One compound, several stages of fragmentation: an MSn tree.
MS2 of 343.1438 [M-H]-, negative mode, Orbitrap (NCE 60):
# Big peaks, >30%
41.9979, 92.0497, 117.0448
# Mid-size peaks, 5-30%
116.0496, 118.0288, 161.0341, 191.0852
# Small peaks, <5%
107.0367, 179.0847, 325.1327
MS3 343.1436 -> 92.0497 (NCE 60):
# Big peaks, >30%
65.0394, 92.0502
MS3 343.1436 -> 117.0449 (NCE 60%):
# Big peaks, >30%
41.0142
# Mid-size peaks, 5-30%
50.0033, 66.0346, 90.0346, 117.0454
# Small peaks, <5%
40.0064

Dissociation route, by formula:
C22H19N2O2- -(C16H13NO2)-> C6H6N-
C22H19N2O2- -(C15H14O2)-> C7H5N2-
Question: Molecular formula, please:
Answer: C22H20N2O2
Question: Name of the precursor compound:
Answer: N-(2-carbamoylphenyl)-2-phenethylbenzamide
Question: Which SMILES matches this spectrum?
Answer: NC(=O)c1ccccc1NC(=O)c1ccccc1CCc1ccccc1
